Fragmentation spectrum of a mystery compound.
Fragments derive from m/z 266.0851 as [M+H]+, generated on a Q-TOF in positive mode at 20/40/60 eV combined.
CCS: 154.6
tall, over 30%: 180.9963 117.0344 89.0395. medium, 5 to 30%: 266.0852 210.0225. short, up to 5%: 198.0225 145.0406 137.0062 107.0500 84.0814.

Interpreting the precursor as [M+H]+ gives M = 266.0851 - 1.0073, i.e. 265.0778 Da.
formula_candidates=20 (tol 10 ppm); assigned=C13H15NO3S; error=+2.1 ppm; rdbe=7
Product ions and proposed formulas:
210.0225 C9H8NO3S+, loss of C4H8
180.9963 C8H5O3S+, loss of C5H11N
117.0344 C8H5O+, loss of C5H11NO2S
89.0395 C7H5+, loss of C6H11NO3S
Result: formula C13H15NO3S, SMILES CCC1CN(S(=O)(=O)c2cccc3ccoc23)C1
